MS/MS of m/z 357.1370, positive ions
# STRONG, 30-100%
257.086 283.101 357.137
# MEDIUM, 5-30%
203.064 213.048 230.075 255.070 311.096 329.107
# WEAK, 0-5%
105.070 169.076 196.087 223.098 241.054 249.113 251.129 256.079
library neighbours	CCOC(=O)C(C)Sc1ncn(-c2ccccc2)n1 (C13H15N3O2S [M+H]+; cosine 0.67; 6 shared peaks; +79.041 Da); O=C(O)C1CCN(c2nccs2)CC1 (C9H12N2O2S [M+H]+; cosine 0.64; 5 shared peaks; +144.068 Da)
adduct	[M+H]+
formula	C18H20N4O2S
fragments	311.096 C16H15N4OS+, 283.101 C15H15N4S+, 257.086 C13H13N4S+
neutral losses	C2H6O (ethanol) to 311.096
smiles	CCOC(=O)C(C)Sc1ncnc2c1cnn2-c1ccc(C)cc1C
instrument	Orbitrap ID-X
collision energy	merged NCE 20/45/60
